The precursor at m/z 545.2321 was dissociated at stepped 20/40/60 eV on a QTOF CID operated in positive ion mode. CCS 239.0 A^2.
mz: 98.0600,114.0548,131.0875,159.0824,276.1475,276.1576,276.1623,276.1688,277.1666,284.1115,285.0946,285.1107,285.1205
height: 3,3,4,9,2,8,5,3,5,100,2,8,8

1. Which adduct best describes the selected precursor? [2M+Na]+
2. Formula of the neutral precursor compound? C12H15N5O2
3. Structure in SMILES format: Cn1cnc2c(C(=O)NC3CC3(C)C)n[nH]c2c1=O
